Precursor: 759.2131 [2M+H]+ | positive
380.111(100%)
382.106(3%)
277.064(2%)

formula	C17H21N3O3S2
groups	amide; sulfone; thioether; benzene ring; imidazole
name	3-[2-methyl-5-(thiomorpholine-4-carbonyl)-1H-1,3-benzodiazol-1-yl]-1lambda6-thiolane-1,1-dione
smiles	Cc1nc2cc(C(=O)N3CCSCC3)ccc2n1C1CCS(=O)(=O)C1
instrument	Bruker timsTOF Pro 2
collision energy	stepped 20/40/60 eV
ccs	266.4
